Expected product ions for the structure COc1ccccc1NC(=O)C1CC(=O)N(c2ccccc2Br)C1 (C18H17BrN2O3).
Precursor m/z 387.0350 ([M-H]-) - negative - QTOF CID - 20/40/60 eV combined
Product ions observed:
# S (> 30 %)
204.0663
# M (5–30 %)
134.0246, 144.0454, 161.0485, 176.0721
# W (≤ 5 %)
78.9189, 107.0385
Collision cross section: 183.4
